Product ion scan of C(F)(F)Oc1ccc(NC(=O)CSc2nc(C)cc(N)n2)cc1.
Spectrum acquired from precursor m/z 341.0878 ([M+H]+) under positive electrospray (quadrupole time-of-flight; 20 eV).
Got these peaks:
mz,intensity,formula
341.0884,19,C14H15F2N4O2S+
184.0358,7,
182.0390,100,
154.0438,10,C6H8N3S+
105.0336,5,C7H5O+
CCS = 177.1
